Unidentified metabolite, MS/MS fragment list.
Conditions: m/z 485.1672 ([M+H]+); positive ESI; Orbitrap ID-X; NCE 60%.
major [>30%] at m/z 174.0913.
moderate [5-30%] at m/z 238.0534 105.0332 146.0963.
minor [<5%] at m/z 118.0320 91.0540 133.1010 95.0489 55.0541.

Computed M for [M+H]+: 485.1672 - 1.0073 = 484.1599
Q: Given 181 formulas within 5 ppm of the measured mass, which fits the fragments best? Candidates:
C23H30ClFN2O4S +0.1 ppm, 100%
C16H24N10O6S -0.4 ppm, 100%
C24H28N4O3S2 -0.7 ppm, 100%
C18H27F3N4O6S -0.9 ppm, 100%
C19H29ClN8OS2 +1.0 ppm, 100%
Tied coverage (C24H28N4O3S2 / C16H24N10O6S). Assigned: C24H28N4O3S2 | -0.7 ppm | RDBE 13
Interpreting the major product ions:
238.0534 C11H12NO3S+, loss of C13H17N3S
174.0913 C11H12NO+, loss of C13H17N3O2S2
146.0963 C10H12N+, loss of C14H17N3O3S2
118.0320 C4H8NOS+, loss of C20H21N3O2S
105.0332 C7H5O+, loss of C17H24N4O2S2; benzoyl
Formula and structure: C24H28N4O3S2; Cc1ccc(C)c2sc(N3CCN(C(=O)c4ccc(S(=O)(=O)N5CCCC5)cc4)CC3)nc12
